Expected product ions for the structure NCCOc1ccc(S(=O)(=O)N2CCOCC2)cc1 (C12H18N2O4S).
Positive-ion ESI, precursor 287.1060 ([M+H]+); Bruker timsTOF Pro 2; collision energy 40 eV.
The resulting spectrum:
[Mz=86.0607 | ab=33 | id=C4H8NO+; Mz=91.0554 | ab=3 | id=C7H7+; Mz=93.0342 | ab=100 | id=C6H5O+; Mz=109.0285 | ab=26; Mz=121.0401 | ab=12; Mz=143.0071 | ab=5; Mz=156.9964 | ab=58 | id=C6H5O3S+]
Collision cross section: 193.0
